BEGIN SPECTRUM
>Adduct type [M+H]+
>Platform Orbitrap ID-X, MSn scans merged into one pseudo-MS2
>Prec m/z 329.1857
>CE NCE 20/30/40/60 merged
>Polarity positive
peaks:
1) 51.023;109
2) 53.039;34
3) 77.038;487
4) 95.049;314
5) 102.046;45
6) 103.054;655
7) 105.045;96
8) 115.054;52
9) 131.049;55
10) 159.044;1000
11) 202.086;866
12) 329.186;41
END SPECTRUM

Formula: C19H24N2O3
Fragments: 202.086 C12H12NO2+; 159.044 C10H7O2+; 131.049 C9H7O+; 115.054 C9H7+; 103.054 C8H7+; 95.049 C6H7O+; 77.038 C6H5+; 51.023 C4H3+
Name: (8-ethyl-1-oxa-4,8-diazaspiro[4.5]dec-4-yl)(3-methyl-1-benzofuran-2-yl)methanone
Smiles: CCN1CCC2(CC1)OCCN2C(=O)c1oc2ccccc2c1C
